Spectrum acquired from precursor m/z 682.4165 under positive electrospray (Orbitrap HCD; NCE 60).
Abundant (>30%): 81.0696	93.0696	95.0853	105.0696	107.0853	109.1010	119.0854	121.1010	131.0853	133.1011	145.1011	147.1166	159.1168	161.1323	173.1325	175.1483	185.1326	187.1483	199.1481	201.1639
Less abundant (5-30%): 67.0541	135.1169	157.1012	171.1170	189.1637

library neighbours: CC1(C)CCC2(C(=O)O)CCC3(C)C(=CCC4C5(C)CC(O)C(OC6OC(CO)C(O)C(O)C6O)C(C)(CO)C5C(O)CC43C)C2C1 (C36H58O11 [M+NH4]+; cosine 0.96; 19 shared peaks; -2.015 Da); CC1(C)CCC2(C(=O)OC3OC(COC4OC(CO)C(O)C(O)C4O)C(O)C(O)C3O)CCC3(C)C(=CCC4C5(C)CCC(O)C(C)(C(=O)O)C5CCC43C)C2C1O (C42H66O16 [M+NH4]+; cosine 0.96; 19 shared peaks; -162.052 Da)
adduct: [M+NH4]+
neutral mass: 664.3823
formula: C36H56O11
rdbe: 9
class: Lipids and lipid-like molecules > Prenol lipids > Triterpenoids
np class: Terpenoids / Triterpenoids
groups: carboxylic acid, ester, alcohol, glycoside
smiles: CC1(C)CCC2(C(=O)OC3OC(CO)C(O)C(O)C3O)CCC3(C)C(=CCC4C5(C)CCC(O)C(C)(C(=O)O)C5CCC43C)C2C1O
name: Ilexhainanoside D
